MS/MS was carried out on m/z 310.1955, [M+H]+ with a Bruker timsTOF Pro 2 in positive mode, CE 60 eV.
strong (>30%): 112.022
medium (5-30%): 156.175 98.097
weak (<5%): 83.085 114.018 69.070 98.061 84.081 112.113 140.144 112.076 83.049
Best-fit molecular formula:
C16H27N3OS
Annotation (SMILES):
CC(C)CC1(C)CCN(C(=O)NC(C)c2nccs2)CC1
